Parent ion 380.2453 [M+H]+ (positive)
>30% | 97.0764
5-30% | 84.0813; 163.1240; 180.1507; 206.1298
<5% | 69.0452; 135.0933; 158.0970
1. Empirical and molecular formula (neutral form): C22H29N5O
2. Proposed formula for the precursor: C22H30N5O+
3. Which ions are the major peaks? 206.1298 C11H16N3O+; 180.1507 C10H18N3+; 163.1240 C10H15N2+; 97.0764 C5H9N2+; 84.0813 C5H10N+
4. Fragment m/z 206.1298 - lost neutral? C11H14N2
5. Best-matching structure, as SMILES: CCn1ccnc1C1CCCCN1C(=O)NCCc1c[nH]c2cccc(C)c12
6. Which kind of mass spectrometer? Bruker timsTOF Pro 2
7. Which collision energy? 40 eV
8. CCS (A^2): 183.7
